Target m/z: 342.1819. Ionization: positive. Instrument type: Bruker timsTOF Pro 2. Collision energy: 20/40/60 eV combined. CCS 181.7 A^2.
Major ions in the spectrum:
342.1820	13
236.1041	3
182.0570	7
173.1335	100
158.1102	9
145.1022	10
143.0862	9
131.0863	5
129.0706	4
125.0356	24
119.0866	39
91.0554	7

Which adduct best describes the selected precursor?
[M+H]+
Mass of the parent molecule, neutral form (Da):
341.1739
Base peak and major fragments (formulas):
173.1335 C13H17+; 158.1102 C12H14+; 145.1022 C11H13+; 125.0356 C5H5N2O2+; 119.0866 C9H11+
State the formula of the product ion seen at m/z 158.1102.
C12H14+
Peaks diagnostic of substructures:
91.0554 = benzyl/tropylium
Neutral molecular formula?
C19H23N3O3
What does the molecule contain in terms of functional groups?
carboxylic acid, amide, benzene ring, piperidine, pyrazole
Write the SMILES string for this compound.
Cc1cccc(C2CCCCN2C(=O)Cn2cc(C(=O)O)cn2)c1C
